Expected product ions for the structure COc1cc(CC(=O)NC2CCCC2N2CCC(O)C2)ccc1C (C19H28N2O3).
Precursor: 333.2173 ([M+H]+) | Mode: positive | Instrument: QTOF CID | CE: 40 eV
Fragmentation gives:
strong (>30%): 84.081 135.081
medium (5-30%): 67.054 154.123 163.076 180.102 246.149
Collision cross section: 187.5
